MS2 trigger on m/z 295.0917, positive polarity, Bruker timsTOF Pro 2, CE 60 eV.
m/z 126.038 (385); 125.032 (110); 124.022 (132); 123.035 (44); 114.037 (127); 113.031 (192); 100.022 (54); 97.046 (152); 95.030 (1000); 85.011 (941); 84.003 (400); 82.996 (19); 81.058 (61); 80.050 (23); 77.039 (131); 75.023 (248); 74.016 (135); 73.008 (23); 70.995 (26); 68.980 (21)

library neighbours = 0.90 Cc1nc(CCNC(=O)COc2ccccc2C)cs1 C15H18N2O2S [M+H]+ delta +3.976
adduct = [M+H]+
neutral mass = 294.0838
formula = C14H15FN2O2S
fragments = 126.038 C6H8NS+; 124.022 C6H6NS+; 114.037 C5H8NS+; 97.046 C6H6F+; 95.030 C6H4F+; 75.023 C6H3+
rdbe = 8
smiles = Cc1nc(CCNC(=O)COc2ccc(F)cc2)cs1
name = 2-(4-fluorophenoxy)-N-[2-(2-methyl-1,3-thiazol-4-yl)ethyl]acetamide
